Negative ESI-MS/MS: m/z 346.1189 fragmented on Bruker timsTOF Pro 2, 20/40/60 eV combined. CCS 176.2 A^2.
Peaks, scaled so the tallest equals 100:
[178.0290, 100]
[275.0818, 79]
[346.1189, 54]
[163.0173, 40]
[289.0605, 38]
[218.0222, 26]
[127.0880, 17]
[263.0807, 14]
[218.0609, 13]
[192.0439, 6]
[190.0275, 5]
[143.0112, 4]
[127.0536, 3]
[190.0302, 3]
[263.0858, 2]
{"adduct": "[M-H]-", "formula": "C15H17F4N3O2", "groups": "amide; aniline nitrogen; benzene ring; trifluoromethyl; aryl fluoride", "smiles": "CN(CC(=O)NC1CC1)C(=O)CNc1ccc(F)c(C(F)(F)F)c1"}
